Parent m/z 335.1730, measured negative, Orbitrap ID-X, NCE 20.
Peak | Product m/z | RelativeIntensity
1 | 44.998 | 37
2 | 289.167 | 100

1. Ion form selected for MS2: [M+HCOO]-
2. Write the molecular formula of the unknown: C15H22N4O2
3. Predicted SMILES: Cc1nccc(NC2COCCC2NC(=O)C2CC2C)n1
4. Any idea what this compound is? 2-methyl-N-[(3S,4S)-3-[(2-methylpyrimidin-4-yl)amino]oxan-4-yl]cyclopropane-1-carboxamide
